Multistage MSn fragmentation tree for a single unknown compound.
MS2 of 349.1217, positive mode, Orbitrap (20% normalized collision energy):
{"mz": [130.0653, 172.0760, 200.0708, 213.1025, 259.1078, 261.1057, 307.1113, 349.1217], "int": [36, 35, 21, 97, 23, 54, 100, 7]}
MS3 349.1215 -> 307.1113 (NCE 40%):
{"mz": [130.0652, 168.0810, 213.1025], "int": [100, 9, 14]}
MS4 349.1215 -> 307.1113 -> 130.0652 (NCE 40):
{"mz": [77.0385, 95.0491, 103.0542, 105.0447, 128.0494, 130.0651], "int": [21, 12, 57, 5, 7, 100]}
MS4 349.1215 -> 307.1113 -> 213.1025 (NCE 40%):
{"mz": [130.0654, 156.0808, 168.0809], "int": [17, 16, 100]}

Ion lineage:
C17H21N2O4S+ -(C2H2O)-> C15H19N2O3S+ -(C6H11NO3S)-> C9H8N+
C17H21N2O4S+ -(C2H2O)-> C15H19N2O3S+ -(C2H6O2S)-> C13H13N2O+
adduct	[M+H]+
formula	C17H20N2O4S
class	Carboxylic acids and derivatives / Amino acids, peptides, and analogues
smiles	CSCCC(NC(=O)Cn1cc(C(C)=O)c2ccccc21)C(=O)O
name	EiM08-11071
